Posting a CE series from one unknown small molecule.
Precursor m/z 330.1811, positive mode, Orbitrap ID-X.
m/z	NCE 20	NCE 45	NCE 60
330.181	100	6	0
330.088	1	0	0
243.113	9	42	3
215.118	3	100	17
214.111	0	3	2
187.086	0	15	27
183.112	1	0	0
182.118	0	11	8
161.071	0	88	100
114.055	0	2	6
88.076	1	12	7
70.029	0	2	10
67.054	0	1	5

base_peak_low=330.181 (C18H24N3O3+); base_peak_high=161.071 (C9H9N2O+)
- Ion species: [M+H]+
- Interpreted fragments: 243.113 C14H15N2O2+, 215.118 C13H15N2O+, 187.086 C11H11N2O+, 182.118 C10H16NO2+, 161.071 C9H9N2O+, 88.076 C4H10NO+
- Chemical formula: C18H23N3O3
- What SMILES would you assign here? Cc1ccc2oc(N3CCC(C(=O)N4CCOCC4)CC3)nc2c1
